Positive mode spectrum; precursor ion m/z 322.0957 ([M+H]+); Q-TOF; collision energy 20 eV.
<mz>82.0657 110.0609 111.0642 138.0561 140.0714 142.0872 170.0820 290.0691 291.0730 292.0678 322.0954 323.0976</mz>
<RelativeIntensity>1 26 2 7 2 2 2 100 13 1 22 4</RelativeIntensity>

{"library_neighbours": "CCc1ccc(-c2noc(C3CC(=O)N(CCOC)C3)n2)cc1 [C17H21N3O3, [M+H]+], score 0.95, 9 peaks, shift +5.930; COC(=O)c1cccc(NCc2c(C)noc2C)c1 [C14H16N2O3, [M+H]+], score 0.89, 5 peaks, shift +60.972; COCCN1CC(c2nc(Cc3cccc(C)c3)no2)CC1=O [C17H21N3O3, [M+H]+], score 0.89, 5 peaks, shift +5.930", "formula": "C15H16ClN3O3", "fragments": "290.0691 C14H13ClN3O2+, 110.0609 C6H8NO+", "smiles": "C1(c2nc(-c3ccccc3Cl)no2)CC(=O)N(CCOC)C1"}
